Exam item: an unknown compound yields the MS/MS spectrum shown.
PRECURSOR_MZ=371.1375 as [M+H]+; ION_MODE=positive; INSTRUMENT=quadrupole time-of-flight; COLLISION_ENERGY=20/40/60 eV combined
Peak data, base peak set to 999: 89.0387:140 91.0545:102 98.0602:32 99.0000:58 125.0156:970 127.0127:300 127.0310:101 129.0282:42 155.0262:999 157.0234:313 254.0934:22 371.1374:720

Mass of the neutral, [M+H]+ basis: 371.1375 - 1.0073 = 370.1302 Da
With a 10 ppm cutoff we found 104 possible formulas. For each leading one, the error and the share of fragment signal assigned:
C16H15FN8O2 +0.1 ppm, 100%
C18H18F4N2O2 -0.6 ppm, 100%
C17H23ClN2O5 +1.8 ppm, 100%
Equally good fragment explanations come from C17H23ClN2O5 and C16H15FN8O2. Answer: C17H23ClN2O5, with +1.8 ppm error and RDBE 7.
Identify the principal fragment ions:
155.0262 C8H8ClO+, loss of C9H16N2O4
127.0310 C7H8Cl+, loss of C10H16N2O5
125.0156 C7H6Cl+, loss of C10H18N2O5; chlorobenzyl
91.0545 C7H7+, loss of C10H17ClN2O5; benzyl/tropylium
89.0387 C7H5+, loss of C10H19ClN2O5
Bond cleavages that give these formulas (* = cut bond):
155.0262 *Cc1cc(Cl)ccc1OC
127.0310 *Cc1cc(Cl)ccc1*
125.0156 *Cc1cc(Cl)ccc1*
Best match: 2-[N-({4-[(5-chloro-2-methoxyphenyl)methyl]morpholin-2-yl}methyl)acetamido]acetic acid (C17H23ClN2O5), SMILES COc1ccc(Cl)cc1CN1CCOC(CN(CC(=O)O)C(C)=O)C1
